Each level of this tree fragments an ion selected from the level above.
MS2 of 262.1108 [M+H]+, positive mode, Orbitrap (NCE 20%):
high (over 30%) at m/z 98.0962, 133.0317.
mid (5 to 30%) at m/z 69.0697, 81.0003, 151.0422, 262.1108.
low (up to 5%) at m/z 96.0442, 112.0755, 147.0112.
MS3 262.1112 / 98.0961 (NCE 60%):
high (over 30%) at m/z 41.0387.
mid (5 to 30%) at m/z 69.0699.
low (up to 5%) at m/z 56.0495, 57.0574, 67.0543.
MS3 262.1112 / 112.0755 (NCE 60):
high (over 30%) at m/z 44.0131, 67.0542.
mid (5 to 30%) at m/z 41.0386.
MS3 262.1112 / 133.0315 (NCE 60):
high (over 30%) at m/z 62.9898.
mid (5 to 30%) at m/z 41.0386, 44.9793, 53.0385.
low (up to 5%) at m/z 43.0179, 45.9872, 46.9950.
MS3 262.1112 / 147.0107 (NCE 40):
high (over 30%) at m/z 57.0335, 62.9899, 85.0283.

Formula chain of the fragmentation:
C11H20NO4S+, minus C5H8O4S gives C6H12N+
C11H20NO4S+, minus C5H10O3S gives C6H10NO+
C11H20NO4S+, minus C6H11NO2 gives C5H9O2S+
C11H20NO4S+, minus C6H13NO gives C5H7O3S+
formula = C11H19NO4S
smiles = O=S(C)(=O)CC1(C(=O)NC2CCCC2)COC1
